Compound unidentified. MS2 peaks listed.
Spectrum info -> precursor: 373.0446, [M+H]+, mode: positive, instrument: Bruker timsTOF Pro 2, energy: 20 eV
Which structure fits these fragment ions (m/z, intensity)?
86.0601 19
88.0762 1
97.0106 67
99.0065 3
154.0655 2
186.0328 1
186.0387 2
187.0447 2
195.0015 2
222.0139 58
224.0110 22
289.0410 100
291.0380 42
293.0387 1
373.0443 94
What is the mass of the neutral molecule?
372.0369
Can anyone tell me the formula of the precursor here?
C15H18ClN2O3S2+
Interpret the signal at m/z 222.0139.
C11H9ClNS+
Formula:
C15H17ClN2O3S2
Propose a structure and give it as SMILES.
C1CN(S(=O)(=O)c2cc(NCc3cccs3)ccc2Cl)CCO1
